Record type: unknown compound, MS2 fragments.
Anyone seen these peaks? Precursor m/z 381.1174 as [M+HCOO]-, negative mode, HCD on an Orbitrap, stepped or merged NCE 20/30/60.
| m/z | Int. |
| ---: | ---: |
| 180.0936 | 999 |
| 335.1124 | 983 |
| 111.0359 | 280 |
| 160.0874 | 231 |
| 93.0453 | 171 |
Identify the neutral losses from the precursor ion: CH2O2 (formic acid from the adduct) to 335.1124
Empirical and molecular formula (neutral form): C16H15F3N4O
Output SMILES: O=C(Nc1cc(F)cc(F)c1)N1CCN(c2ncccc2F)CC1
